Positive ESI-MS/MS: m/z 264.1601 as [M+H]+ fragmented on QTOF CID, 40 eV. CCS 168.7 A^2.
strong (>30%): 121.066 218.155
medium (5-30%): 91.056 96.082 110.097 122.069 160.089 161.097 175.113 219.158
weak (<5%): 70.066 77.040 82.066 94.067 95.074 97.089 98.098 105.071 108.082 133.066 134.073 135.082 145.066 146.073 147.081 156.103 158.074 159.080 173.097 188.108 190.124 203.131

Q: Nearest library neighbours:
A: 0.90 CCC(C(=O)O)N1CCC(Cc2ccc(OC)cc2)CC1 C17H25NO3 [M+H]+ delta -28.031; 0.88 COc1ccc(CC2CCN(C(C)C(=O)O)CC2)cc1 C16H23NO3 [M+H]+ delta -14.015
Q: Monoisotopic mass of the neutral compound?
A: 263.1521
Q: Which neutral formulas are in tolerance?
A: C12H22FNO4 (-1.8 ppm), C15H21NO3 (+2.6 ppm), C10H22ClN5O (+5.8 ppm); 8 CHNOPSFCl formulas within 10 ppm
Q: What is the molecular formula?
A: C15H21NO3
Q: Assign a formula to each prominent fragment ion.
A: 218.155 C14H20NO+, 175.113 C12H15O+, 161.097 C11H13O+, 160.089 C11H12O+, 121.066 C8H9O+, 110.097 C7H12N+, 96.082 C6H10N+, 91.056 C7H7+
Q: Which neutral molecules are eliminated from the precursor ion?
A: CH2O2 (formic acid (or H2O + CO)) to 218.155
Q: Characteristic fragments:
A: 121.066 = methoxybenzyl; 91.056 = benzyl/tropylium
Q: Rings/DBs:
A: 6
Q: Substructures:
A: carboxylic acid, methoxy, tertiary amine, benzene ring, piperidine
Q: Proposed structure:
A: COc1ccc(CC2CCN(CC(=O)O)CC2)cc1
